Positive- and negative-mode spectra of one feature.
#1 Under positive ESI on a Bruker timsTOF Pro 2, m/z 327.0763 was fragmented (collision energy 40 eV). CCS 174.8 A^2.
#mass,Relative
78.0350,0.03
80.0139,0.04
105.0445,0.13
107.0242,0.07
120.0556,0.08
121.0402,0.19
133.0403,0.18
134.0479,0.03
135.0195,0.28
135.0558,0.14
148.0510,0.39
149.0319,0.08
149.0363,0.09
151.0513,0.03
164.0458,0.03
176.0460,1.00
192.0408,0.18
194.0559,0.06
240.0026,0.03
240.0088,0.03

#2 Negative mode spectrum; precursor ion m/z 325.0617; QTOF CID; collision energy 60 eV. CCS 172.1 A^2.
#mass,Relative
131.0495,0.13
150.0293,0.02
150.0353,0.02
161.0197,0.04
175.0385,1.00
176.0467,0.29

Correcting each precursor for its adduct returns 326.0690 from 327.0763 as [M+H]+; 326.0690 from 325.0617 as [M-H]-.
1. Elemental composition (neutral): C12H14N4O5S
2. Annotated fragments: from the [M-H]- precursor, 176.0467 C8H6N3O2-
3. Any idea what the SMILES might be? c12ncc(S(=O)(=O)N3CC(C)(O)C3)cc1c(=O)[nH]c(=O)n2C
